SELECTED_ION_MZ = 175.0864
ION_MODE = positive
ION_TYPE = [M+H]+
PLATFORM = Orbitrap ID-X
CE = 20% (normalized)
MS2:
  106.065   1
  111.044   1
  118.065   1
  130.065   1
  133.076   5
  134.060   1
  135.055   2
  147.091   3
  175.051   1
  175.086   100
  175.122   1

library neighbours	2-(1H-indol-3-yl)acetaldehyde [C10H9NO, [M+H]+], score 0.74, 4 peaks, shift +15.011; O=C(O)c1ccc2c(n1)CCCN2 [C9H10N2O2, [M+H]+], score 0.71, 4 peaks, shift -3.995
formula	C10H10N2O
neutral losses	CO (carbon monoxide) to 147.091
class	Azolines / Pyrazolines
np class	Alkaloids > Anthranilic acid alkaloids
groups	lactam; benzene ring
smiles	CC1=NN(c2ccccc2)C(=O)C1
name	edaravone
reported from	Homo sapiens
